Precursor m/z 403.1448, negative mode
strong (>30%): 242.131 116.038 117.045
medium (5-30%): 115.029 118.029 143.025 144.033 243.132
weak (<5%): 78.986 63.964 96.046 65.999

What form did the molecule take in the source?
[M-H]-
Best-fit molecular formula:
C19H24N4O4S
Fragment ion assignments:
242.131 C14H16N3O-; 117.045 C7H5N2-; 116.038 C7H4N2-
What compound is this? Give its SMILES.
O=C(NC1CCS(=O)(=O)C1)c1nc(C(=O)N2CCCCCC2)c2ccccn12
MS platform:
Bruker timsTOF Pro 2
CE:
60 eV
Collision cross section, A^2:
201.6
